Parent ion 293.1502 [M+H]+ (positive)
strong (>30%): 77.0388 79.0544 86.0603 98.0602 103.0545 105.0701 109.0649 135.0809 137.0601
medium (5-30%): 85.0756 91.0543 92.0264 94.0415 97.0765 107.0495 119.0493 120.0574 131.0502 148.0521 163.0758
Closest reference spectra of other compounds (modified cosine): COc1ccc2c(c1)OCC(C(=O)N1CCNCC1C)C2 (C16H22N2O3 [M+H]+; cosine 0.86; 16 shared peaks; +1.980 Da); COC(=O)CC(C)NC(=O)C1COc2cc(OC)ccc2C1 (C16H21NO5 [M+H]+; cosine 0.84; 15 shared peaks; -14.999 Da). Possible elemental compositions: C12H21FN2O5 (-1.8 ppm), C15H20N2O4 (+2.1 ppm), C13H17FN6O (-6.4 ppm); 23 CHNOPSFCl formulas within 10 ppm. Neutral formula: C15H20N2O4. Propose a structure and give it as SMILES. COc1ccc2c(c1)OCC(C(=O)NCCNC(C)=O)C2. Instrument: Bruker timsTOF Pro 2. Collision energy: 60 eV. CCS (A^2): 169.0.
